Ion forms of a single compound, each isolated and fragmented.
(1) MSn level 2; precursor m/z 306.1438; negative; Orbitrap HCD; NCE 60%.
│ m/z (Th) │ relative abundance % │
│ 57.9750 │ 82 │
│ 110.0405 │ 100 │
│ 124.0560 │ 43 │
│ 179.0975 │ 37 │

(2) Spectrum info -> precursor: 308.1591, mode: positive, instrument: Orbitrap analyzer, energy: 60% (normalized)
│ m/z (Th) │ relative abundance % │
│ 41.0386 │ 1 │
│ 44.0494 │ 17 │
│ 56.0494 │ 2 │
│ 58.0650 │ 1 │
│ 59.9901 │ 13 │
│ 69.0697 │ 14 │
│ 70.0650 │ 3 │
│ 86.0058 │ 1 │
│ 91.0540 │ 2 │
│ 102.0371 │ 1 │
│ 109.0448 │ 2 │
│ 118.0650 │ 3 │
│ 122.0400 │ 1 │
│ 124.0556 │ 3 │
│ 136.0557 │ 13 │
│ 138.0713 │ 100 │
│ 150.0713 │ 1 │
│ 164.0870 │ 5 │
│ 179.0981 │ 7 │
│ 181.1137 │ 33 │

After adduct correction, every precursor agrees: 307.1511 from 306.1438 as [M-H]-, 307.1518 from 308.1591 as [M+H]+.
1. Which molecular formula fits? C16H22FN3S
2. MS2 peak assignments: from the [M+H]+ precursor, 181.1137 C10H14FN2+; 138.0713 C8H9FN+; 136.0557 C8H7FN+; 69.0697 C5H9+; 44.0494 C2H6N+
3. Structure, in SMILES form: c1(F)ccc(N2CCN(C(=S)NC3CCCC3)CC2)cc1
